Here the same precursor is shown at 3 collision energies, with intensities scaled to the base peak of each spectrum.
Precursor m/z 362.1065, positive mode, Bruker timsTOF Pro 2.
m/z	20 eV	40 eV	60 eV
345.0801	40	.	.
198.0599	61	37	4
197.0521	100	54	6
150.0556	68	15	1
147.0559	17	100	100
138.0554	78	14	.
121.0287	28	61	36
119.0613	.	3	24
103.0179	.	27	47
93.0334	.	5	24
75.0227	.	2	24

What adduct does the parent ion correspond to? [M+H]+. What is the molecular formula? C16H13F2N5O3. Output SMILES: NC(=O)c1ccc(OCc2nnnn2-c2ccc(OC(F)F)cc2)cc1.
